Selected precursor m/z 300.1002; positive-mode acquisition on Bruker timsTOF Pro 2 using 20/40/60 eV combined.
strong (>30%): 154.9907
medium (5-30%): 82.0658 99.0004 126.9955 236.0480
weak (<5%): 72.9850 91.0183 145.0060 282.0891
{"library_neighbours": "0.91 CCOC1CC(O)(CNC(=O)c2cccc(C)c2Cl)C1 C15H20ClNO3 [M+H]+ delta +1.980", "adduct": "[M+H]+", "neutral_mass": "299.0924", "formula": "C14H18ClNO4", "fragments": "236.0480 C12H11ClNO2+; 154.9907 C7H4ClO2+; 126.9955 C6H4ClO+; 99.0004 C5H4Cl+; 82.0658 C5H8N+", "smiles": "CCOC1CC(O)(CNC(=O)c2ccc(Cl)c(O)c2)C1"}
